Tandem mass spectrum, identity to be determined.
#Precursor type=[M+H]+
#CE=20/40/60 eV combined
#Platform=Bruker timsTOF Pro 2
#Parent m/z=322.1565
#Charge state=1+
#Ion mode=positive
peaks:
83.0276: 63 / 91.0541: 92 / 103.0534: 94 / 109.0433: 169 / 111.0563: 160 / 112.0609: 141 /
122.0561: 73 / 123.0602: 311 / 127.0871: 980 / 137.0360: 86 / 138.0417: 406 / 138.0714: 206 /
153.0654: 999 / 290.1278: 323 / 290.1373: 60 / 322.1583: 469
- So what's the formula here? C16H20FN3O3
- Any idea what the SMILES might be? COCc1ccc(CNC(=O)c2c(C)nn(C)c2OC)cc1F
